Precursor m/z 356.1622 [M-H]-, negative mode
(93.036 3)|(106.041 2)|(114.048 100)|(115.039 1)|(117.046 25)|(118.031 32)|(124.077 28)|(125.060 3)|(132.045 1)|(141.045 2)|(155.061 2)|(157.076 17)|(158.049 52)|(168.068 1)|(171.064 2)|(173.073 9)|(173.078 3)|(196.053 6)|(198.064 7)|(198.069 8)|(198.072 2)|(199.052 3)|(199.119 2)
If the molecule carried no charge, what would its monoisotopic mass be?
357.1689
Give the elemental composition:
C19H23N3O4
What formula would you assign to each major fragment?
158.049 C9H6N2O-; 157.076 C10H9N2-; 124.077 C7H10NO-
Which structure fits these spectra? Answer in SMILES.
COc1ccccc1-c1nn(C)cc1C(=O)NC1CCC(C(=O)O)CC1
State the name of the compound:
4-[3-(2-methoxyphenyl)-1-methyl-1H-pyrazole-4-amido]cyclohexane-1-carboxylic acid
Which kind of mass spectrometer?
Bruker timsTOF Pro 2
CE:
60 eV
Collision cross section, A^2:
192.1
